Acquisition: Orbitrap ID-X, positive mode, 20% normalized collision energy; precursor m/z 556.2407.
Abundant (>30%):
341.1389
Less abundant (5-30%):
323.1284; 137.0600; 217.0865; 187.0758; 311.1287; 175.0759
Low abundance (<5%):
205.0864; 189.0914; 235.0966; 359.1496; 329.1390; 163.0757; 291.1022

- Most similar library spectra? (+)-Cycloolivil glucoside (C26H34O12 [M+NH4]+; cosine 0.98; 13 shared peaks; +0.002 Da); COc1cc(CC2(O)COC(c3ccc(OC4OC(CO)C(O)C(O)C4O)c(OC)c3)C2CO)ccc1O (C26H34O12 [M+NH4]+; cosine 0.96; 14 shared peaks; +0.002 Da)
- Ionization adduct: [M+NH4]+
- Calc. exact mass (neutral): 538.2050
- Proposed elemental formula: C26H34O12
- Note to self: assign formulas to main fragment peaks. 341.1389 C20H21O5+, 323.1284 C20H19O4+, 137.0600 C8H9O2+
